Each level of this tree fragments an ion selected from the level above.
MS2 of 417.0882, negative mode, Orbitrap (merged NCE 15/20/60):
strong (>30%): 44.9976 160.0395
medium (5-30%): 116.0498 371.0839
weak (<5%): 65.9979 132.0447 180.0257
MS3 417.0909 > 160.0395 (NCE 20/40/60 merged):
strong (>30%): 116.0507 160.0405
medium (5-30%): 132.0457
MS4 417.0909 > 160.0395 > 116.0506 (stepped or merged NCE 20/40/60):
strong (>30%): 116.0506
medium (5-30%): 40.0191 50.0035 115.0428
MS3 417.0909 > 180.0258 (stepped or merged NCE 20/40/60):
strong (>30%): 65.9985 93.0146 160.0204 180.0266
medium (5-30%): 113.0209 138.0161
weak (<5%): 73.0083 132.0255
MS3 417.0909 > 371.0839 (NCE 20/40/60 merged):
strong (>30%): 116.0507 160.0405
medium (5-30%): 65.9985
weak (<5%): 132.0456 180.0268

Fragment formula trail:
C20H15F2N2O6- -(C11H9F2NO4)-> C9H6NO2- -(CO2)-> C8H6N-
C20H15F2N2O6- -(CH2O2)-> C19H13F2N2O4-
Question: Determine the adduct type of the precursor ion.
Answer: [M+HCOO]-
Question: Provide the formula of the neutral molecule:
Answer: C19H14F2N2O4
Question: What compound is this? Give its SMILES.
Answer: c1c(COC(=O)CNC(=O)c2ccccc2)noc1-c1ccc(F)cc1F
